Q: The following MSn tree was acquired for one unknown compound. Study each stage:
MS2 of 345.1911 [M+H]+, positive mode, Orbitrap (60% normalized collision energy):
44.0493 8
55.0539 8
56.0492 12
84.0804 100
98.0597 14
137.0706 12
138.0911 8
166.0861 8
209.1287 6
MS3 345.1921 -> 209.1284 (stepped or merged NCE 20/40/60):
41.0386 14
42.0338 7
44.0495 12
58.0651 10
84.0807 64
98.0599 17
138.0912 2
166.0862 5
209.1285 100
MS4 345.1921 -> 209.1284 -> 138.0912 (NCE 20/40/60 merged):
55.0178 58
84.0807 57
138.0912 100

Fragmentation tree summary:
C18H25N4O3+ -(C7H8N2O)-> C11H17N2O2+ -(C3H5NO)-> C8H12NO+
FORMULA: C18H24N4O3
SMILES: CN1CC(C(=O)N2CCC(COc3ccc(C4CC4)nn3)C2)CC1=O
